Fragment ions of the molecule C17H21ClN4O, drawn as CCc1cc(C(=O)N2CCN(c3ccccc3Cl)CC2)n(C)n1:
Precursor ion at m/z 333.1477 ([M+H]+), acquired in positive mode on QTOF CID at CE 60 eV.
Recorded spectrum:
# peak_mz	abundance	label
154.043	16.1	C8H9ClN+
138.011	13.6	C7H5ClN+
137.072	100.0	C7H9N2O+
122.048	8.5
119.073	15.9	C8H9N+
118.066	25.6	C8H8N+
117.058	11.0	C8H7N+
111.000	8.9	C6H4Cl+
94.053	6.4	C5H6N2+
81.045	13.7	C4H5N2+
70.029	6.2	C3H4NO+
CCS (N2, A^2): 185.2
